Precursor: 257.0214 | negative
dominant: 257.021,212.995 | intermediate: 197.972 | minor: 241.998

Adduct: [M-H]-
Neutral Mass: 258.0295
Formula: C11H11ClO5
Class: 2-benzopyrans
Smiles: O(C)c1cc2c(c(O)c1Cl)C(=O)OC(C)C2O
Name: 4-hydroxy-6-methoxy-7-chloromellein
Instrument: Orbitrap ID-X
Collision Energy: NCE 20%
